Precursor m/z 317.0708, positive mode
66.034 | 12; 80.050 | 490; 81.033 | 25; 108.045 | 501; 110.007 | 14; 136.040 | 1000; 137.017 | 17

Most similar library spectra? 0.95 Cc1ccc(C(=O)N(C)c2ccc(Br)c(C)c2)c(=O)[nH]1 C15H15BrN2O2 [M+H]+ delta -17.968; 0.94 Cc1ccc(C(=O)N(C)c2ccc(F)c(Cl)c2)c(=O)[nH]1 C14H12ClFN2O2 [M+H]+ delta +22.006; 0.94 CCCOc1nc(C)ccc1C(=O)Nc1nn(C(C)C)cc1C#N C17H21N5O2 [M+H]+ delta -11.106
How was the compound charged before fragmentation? [M+H]+
Neutral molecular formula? C14H12N4O3S
Main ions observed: 136.040 C7H6NO2+, 108.045 C6H6NO+, 80.050 C5H6N+
Proposed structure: Cc1ccc(C(=O)NCc2nc(-c3ccsc3)no2)c(=O)[nH]1
Any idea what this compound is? 6-methyl-2-oxo-N-{[3-(thiophen-3-yl)-1,2,4-oxadiazol-5-yl]methyl}-1,2-dihydropyridine-3-carboxamide
Which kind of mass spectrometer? Bruker timsTOF Pro 2
Collision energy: 60 eV
CCS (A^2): 172.9
